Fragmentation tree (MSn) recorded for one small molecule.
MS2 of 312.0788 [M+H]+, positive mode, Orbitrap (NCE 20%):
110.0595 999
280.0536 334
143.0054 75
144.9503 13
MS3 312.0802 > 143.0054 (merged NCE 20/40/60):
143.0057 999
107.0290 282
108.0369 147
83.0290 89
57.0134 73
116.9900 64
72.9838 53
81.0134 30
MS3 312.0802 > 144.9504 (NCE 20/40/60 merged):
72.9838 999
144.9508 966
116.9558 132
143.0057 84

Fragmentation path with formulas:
C15H16ClFNO3+ -(C8H11NO3)-> C7H5ClF+
What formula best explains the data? C15H15ClFNO3. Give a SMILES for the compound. c1(Cl)cccc(F)c1CC(=O)NCC(OC)c1ccco1.
